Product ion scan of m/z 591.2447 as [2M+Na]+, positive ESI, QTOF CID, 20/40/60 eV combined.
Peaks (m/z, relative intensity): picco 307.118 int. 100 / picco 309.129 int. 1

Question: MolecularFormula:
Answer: C15H16N4O2
